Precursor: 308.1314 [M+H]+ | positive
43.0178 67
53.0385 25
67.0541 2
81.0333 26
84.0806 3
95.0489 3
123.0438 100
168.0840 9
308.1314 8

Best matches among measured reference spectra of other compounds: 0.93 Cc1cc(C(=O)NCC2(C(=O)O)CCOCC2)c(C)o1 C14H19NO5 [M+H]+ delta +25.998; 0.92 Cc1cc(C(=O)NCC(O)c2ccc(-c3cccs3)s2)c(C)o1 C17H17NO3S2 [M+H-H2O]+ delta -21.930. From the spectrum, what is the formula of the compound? C16H21NO3S. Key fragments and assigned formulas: 168.0840 C9H14NS+, 123.0438 C7H7O2+, 95.0489 C6H7O+, 81.0333 C5H5O+, 53.0385 C4H5+, 43.0178 C2H3O+. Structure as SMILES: Cc1cc(C(=O)NCCC(CCO)c2cccs2)c(C)o1. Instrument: Orbitrap ID-X, MSn scans merged into one pseudo-MS2. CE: stepped or merged NCE 20/30/40/60.
